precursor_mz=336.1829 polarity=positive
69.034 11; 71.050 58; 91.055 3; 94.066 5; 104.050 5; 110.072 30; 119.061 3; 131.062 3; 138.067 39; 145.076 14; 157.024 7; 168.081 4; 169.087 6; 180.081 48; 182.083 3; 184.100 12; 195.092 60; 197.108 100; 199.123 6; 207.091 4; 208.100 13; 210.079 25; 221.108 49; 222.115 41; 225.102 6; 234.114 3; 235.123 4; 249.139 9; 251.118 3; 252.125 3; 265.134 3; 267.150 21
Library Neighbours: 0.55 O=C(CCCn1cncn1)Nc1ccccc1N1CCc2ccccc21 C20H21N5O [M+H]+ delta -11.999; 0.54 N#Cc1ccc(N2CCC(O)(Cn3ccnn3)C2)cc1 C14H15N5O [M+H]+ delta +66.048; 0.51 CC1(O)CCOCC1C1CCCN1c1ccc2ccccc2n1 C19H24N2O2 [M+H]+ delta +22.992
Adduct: [M+H]+
Formula: C19H21N5O
Name: N-{2-[methyl(phenyl)amino]phenyl}-4-(1H-1,2,4-triazol-1-yl)butanamide
Smiles: CN(c1ccccc1)c1ccccc1NC(=O)CCCn1cncn1
Instrument: Bruker timsTOF Pro 2
Collision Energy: 40 eV
